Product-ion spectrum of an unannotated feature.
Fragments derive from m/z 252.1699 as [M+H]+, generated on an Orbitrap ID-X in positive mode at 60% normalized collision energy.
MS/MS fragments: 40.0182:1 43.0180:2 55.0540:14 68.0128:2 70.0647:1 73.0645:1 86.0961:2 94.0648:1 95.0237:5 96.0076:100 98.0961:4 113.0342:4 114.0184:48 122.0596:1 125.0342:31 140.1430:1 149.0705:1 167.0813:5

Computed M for [M+H]+: 252.1699 - 1.0073 = 251.1626
2 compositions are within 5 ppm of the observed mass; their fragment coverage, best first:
C13H21N3O2 -3.0 ppm, 78%
C8H22ClN7 +0.4 ppm, 12%
The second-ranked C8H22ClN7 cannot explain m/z 96.0076, whereas C13H21N3O2 assigns it as C4H2NO2+.
Best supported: C13H21N3O2, mass error -3.0 ppm, RDBE 5.
Product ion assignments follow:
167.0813 C8H11N2O2+, loss of piperidine (C5H11N)
125.0342 C5H5N2O2+, loss of C8H17N
113.0342 C4H5N2O2+, loss of C9H17N
98.0961 C6H12N+, loss of C7H10N2O2
96.0076 C4H2NO2+, loss of C9H20N2
95.0237 C4H3N2O+, loss of C9H19NO
55.0540 C4H7+, loss of C9H15N3O2
For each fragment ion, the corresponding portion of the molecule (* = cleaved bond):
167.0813 *CC(C)CNC(=O)c1cocn1
125.0342 *CNC(=O)c1cocn1
113.0342 *NC(=O)c1cocn1
98.0961 *CN1CCCCC1
The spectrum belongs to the C13H21N3O2 compound CC(CNC(=O)c1cocn1)CN1CCCCC1.
